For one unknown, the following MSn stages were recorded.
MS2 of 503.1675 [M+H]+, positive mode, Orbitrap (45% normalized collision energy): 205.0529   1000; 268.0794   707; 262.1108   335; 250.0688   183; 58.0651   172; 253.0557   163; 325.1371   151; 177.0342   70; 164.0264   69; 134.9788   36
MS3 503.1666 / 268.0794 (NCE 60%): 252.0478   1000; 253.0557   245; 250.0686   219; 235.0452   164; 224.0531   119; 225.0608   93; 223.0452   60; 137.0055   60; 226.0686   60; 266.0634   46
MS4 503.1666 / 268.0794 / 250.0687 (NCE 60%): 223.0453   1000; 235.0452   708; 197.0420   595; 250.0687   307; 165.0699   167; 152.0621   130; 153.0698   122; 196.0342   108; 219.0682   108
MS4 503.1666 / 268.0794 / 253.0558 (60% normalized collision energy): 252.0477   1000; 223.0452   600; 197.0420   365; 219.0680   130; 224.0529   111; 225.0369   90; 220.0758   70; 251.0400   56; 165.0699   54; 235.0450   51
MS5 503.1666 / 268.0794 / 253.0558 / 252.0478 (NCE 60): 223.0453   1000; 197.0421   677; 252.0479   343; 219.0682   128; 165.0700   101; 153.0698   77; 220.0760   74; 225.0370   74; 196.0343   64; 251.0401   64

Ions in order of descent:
C28H28ClN4OS+, minus C12H14ClN3 gives C16H14NOS+, minus H2O gives C16H12NS+
C28H28ClN4OS+, minus C12H14ClN3 gives C16H14NOS+, minus CH3 gives C15H11NOS+, minus H gives C15H10NOS+
- From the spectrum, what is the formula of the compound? C28H27ClN4OS
- Deduced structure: c1cc(NCCN(C)CCNc2ccnc3cc(Cl)ccc23)c2c(=O)c3ccccc3sc2c1C
